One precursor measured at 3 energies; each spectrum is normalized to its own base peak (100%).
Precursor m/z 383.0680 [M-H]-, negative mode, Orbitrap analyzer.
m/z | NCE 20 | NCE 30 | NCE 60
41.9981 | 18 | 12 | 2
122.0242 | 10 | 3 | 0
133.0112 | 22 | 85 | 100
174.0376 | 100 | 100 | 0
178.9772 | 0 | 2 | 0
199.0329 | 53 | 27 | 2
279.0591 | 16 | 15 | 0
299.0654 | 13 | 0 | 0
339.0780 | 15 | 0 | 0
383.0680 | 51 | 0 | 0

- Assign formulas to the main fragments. 339.0780 C16H14F3N2OS-, 174.0376 C7H6F2NO2-, 122.0242 C6H4NO2-, 41.9981 CNO-
- Determine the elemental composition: C17H15F3N2O3S
- Inferred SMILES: Cc1nc(-c2ccccc2)c(C(=O)N2CC(C(=O)O)C(C(F)(F)F)C2)s1
